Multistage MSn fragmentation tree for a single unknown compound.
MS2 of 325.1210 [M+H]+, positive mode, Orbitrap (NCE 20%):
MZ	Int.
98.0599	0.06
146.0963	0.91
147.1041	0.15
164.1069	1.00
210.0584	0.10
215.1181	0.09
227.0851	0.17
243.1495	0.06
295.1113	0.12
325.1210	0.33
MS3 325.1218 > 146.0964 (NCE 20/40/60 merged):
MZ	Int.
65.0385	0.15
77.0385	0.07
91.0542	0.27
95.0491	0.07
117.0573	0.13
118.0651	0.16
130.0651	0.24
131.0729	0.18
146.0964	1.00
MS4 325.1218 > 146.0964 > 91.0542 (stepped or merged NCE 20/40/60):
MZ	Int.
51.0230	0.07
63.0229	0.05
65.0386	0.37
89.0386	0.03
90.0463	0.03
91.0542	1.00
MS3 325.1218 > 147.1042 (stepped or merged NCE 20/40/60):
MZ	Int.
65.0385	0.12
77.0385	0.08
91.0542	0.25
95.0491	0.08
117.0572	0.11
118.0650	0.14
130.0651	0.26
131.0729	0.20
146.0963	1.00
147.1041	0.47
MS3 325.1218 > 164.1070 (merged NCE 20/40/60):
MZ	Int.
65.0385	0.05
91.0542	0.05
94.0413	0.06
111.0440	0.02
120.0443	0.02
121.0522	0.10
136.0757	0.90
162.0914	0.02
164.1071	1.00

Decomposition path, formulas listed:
C15H21N2O4S+ -(C5H9NO4S)-> C10H12N+ -(C3H5N)-> C7H7+
C15H21N2O4S+ -(C5H8NO4S)-> C10H13N+
1. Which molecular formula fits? C15H20N2O4S
2. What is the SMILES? CN1CCCc2ccc(S(=O)(=O)NC(=O)C3(C)COC3)cc21
